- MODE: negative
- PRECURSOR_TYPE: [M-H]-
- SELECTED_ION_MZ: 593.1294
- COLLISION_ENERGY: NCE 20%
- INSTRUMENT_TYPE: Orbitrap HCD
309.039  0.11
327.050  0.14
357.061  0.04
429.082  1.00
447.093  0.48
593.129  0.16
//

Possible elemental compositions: C30H26O13 (-1.1 ppm), C15H32ClF4N8O4PS2 (+2.8 ppm), C36H23FN4S2 (+3.1 ppm), C29H33Cl2FN2O2S2 (+3.7 ppm), C15H29F6N8O4PS2 (-4.8 ppm); 477 CHNOPSFCl formulas within 5 ppm. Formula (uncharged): C30H26O13. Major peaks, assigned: 447.093 C21H19O11-; 429.082 C21H17O10-; 357.061 C18H13O8-; 327.050 C17H11O7-; 309.039 C17H9O6-. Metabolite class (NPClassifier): Shikimates and Phenylpropanoids > Flavonoids > Flavones. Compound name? Orientin-2''-O-p-trans-coumarate. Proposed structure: O=C(C=Cc1ccc(O)cc1)OC1C(c2c(O)cc(O)c3c(=O)cc(-c4ccc(O)c(O)c4)oc23)OC(CO)C(O)C1O. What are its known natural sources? Trigonella foenum-graecum.
